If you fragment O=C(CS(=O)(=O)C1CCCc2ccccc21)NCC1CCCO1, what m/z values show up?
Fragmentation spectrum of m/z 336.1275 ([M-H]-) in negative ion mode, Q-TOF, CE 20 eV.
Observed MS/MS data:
78.986:3[CH3O2S-] 134.999:3[C3H5NO3S-] 142.087:11[C7H12NO2-] 162.024:4[C5H8NO3S-] 164.039:2[C5H10NO3S-] 205.042:100[C7H11NO4S-] 206.049:51[C7H12NO4S-] 272.166:12 336.128:72[C17H22NO4S-]
